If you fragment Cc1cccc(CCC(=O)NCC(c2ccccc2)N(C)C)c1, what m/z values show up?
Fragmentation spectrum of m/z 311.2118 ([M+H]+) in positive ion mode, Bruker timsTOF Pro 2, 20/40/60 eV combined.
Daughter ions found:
strong (>30%): 120.0811 [C8H10N+] 266.1545 [C18H20NO+] 119.0858 [C9H11+]
medium (5-30%): 105.0702 [C8H9+] 103.0546 [C8H7+] 91.0546 [C7H7+] 77.0387 [C6H5+] 117.0703 [C9H9+] 311.2119 [C20H27N2O+]
weak (<5%): 93.0703 [C7H9+] 79.0545 [C6H7+]
